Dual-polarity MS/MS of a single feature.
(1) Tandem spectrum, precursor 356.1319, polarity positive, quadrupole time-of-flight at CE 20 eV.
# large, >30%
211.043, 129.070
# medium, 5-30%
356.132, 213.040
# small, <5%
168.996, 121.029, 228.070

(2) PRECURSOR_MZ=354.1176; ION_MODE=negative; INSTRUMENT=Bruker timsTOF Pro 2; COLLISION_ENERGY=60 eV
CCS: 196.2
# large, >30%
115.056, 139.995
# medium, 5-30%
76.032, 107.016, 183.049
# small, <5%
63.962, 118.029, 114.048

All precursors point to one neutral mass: 355.1246 from 356.1319 as [M+H]+, 355.1249 from 354.1176 as [M-H]-.
FORMULA: C20H21NO3S
FRAGMENTS: from the [M+H]+ precursor, 211.043 C10H11O3S+; 168.996 C7H5O3S+; 129.070 C10H9+
SMILES: c1ccc2c(c1)C1C(C2)C1NC(=O)c1ccc(S(=O)(=O)C(C)C)cc1
